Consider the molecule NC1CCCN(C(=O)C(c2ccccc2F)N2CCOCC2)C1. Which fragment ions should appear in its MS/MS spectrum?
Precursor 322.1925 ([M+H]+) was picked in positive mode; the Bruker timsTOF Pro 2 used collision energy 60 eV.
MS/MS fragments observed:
Ion m/z | RA
103.055 | 1.00
194.099 | 1.00
109.046 | 0.86
123.061 | 0.78
150.072 | 0.25
135.049 | 0.18
77.039 | 0.15
122.040 | 0.06
CCS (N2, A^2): 172.0
